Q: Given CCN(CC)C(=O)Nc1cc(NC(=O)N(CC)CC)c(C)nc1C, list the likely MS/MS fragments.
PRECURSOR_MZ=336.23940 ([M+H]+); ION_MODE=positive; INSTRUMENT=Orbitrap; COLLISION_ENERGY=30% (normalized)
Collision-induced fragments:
[263.15000,23][C13H19N4O2+]  [190.06110,100][C9H8N3O2+]  [74.09632,20][C4H12N+]
